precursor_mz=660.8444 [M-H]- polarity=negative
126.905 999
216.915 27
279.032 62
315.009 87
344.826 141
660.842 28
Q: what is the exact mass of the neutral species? 661.8522. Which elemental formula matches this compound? C22H14Cl2I2N2O2. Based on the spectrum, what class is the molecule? Benzene and substituted derivatives / Diphenylacetonitriles. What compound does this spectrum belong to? Closantel. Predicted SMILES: c1(C(C#N)c2cc(C)c(NC(=O)c3cc(I)cc(I)c3O)cc2Cl)ccc(Cl)cc1. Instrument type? Orbitrap ID-X. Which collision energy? NCE 45.
